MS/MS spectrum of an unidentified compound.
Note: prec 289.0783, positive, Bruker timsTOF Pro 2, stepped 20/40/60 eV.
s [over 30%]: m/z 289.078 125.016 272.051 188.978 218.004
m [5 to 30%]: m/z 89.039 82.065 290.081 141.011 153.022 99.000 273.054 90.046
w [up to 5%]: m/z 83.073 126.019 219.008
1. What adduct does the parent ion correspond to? [M+H]+
2. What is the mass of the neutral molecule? 288.0699
3. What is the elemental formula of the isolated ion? C12H18ClN2O2S+
4. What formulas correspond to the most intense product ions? 272.051 C12H15ClNO2S+; 218.004 C8H9ClNO2S+; 188.978 C7H6ClO2S+; 125.016 C7H6Cl+; 89.039 C7H5+; 83.073 C5H9N+; 82.065 C5H8N+
5. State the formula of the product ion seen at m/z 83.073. C5H9N+
6. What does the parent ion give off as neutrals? H3N (ammonia) to 272.051
7. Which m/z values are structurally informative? 125.016 = chlorobenzyl
8. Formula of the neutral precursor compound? C12H17ClN2O2S
9. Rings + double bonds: 5
10. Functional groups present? primary amine, sulfonamide, benzene ring, pyrrolidine, aryl chloride
11. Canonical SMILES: Cc1ccc(S(=O)(=O)N2CCC(CN)C2)c(Cl)c1
